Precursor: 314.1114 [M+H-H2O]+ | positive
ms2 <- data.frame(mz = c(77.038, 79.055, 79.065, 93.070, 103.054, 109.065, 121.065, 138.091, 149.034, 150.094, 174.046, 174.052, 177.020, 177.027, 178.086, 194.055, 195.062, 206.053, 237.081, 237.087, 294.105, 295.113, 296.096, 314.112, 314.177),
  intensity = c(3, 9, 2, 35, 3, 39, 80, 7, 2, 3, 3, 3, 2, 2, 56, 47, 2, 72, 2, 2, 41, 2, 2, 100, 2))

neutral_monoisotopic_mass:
331.1144
Candidate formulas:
C14H16F3N3O3 (+0.9 ppm), C10H26N3O3PS2 (-1.9 ppm), C13H27Cl2NO2S (+2.2 ppm), C11H17F4N3O4 (-2.5 ppm), C11H17N5O7 (+5.7 ppm); 59 CHNOPSFCl formulas within 10 ppm
Formula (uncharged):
C14H16F3N3O3
Note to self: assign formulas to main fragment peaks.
294.105 C14H14F2N3O2+; 206.053 C7H7F3N3O+; 194.055 C6H7F3N3O+; 178.086 C10H12NO2+; 138.091 C8H12NO+; 121.065 C8H9O+; 109.065 C7H9O+; 93.070 C7H9+
Elucidated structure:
O=C(O)C1CC12CCN(C(=O)Cn1ccc(C(F)(F)F)n1)CC2
Instrument:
Bruker timsTOF Pro 2
Which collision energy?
20 eV
Collision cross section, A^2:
164.9
